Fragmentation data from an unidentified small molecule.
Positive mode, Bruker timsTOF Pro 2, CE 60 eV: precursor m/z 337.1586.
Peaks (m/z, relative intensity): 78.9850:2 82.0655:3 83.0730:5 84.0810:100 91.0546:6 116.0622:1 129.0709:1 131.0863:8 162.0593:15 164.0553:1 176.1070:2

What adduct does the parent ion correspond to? [M+H]+
Which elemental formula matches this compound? C17H24N2O3S
What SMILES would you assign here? CS(=O)(=O)N1CCCCC1C(=O)N1CCC(c2ccccc2)C1
Common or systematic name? 1-methanesulfonyl-2-(3-phenylpyrrolidine-1-carbonyl)piperidine
